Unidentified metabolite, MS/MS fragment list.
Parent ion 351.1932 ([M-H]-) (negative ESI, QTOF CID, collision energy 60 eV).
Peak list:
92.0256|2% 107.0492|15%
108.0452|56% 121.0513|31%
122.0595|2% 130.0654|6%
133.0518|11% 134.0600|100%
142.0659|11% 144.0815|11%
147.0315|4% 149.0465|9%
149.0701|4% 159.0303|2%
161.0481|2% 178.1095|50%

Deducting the [M-H]- adduct from the precursor gives 351.1932 + 1.0073 = 352.2005 Da.
Mass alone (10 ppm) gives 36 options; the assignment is C19H24N6O, error -1.9 ppm, RDBE 11.
Diagnostic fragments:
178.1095 C8H12N5-, loss of C11H11NO
144.0815 C10H10N-, loss of C9H13N5O
142.0659 C10H8N-, loss of C9H15N5O
133.0518 C6H5N4-, loss of C13H18N2O
121.0513 C5H5N4-, loss of C14H18N2O
Here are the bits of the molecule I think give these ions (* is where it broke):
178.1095 *Nc1cnc(N2CCNCC2)nc1
144.0815 *N1CCc2cccc(C)c2C1
Compound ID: 8-methyl-N-[2-(piperazin-1-yl)pyrimidin-5-yl]-1,2,3,4-tetrahydroisoquinoline-2-carboxamide; molecular formula C19H24N6O; SMILES Cc1cccc2c1CN(C(=O)Nc1cnc(N3CCNCC3)nc1)CC2
